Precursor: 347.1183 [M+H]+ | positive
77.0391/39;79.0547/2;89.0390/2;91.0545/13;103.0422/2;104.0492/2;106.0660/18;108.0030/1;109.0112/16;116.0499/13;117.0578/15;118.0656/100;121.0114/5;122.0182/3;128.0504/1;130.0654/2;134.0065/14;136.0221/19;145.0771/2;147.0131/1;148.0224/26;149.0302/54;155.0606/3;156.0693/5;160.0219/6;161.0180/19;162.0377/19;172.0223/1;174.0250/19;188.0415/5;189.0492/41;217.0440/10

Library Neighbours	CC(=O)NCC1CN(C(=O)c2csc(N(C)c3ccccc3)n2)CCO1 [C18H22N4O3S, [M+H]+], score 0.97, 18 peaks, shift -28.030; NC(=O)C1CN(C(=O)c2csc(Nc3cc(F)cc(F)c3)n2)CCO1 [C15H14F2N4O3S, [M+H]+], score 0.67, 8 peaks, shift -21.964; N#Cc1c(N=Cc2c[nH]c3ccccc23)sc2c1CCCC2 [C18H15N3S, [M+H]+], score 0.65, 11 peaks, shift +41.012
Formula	C16H18N4O3S
Fragments	189.0492 C10H9N2S+, 174.0250 C9H6N2S+, 77.0391 C6H5+
Rdbe	10
Smiles	CN(c1ccccc1)c1nc(C(=O)N2CCOC(C(N)=O)C2)cs1
Instrument	Bruker timsTOF Pro 2
Collision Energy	60 eV
Ccs	176.8
